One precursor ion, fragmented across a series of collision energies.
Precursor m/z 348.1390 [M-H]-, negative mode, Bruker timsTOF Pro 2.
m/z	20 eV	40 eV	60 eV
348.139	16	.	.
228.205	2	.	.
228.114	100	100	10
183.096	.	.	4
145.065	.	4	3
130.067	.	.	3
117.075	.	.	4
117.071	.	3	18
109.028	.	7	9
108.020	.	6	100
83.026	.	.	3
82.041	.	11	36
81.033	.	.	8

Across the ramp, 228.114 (C13H14N3O-) is the base peak at the low end and 108.020 (C4H2N3O-) at the high end.
So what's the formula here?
C17H23N3O3S
Which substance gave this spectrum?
N-{1-[2-(ethanesulfonyl)ethyl]-1H-pyrazol-4-yl}-3-(4-methylphenyl)propanamide
Candidate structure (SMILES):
c1cc(C)ccc1CCC(=O)Nc1cnn(CCS(=O)(=O)CC)c1
